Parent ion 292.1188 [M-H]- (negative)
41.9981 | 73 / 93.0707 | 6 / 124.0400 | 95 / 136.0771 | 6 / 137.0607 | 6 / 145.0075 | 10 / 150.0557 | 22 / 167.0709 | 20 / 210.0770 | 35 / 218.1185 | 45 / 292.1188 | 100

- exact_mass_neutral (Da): 293.1263
- Formulas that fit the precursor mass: C15H19NO5 (-0.8 ppm), C11H15F4N5 (-1.0 ppm), C8H16FN7O4 (+4.4 ppm); 12 CHNOPSFCl formulas within 5 ppm
- Which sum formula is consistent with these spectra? C15H19NO5
- MS2 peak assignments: 218.1185 C13H16NO2-; 210.0770 C10H12NO4-; 150.0557 C8H8NO2-; 124.0400 C6H6NO2-; 41.9981 CNO-
- Write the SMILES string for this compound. Cc1coc(C(=O)NC2CCOC3(C2)CC(C(=O)O)C3)c1
- Instrument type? Orbitrap ID-X
- Collision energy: NCE 30%
